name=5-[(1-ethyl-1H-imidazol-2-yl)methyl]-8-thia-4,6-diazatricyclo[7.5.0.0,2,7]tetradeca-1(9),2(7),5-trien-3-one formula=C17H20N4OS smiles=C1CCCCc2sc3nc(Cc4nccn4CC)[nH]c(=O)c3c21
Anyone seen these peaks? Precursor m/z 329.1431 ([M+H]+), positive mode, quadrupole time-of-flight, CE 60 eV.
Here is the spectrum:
# TALL, > 30 %
81.045, 109.077, 136.088, 108.056
# MEDIUM, 5–30 %
140.017, 194.064, 271.065, 152.017, 301.113, 147.027, 115.055, 272.073
Ion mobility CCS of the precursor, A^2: 179.6
